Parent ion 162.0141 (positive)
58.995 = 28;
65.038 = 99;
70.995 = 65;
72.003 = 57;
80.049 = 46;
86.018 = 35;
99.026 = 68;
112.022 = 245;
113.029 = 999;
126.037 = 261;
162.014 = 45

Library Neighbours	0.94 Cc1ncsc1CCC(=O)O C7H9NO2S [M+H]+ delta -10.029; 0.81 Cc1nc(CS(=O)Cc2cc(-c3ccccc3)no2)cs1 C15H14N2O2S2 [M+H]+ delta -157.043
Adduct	[M+H]+
Candidate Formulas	C6H8ClNS (+1.4 ppm)
Formula	C6H8ClNS
Class	Thiazoles
Groups	thiazole
Smiles	n1csc(CCCl)c1C
Name	Clomethiazole
Instrument	Orbitrap ID-X
Collision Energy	60% (normalized)
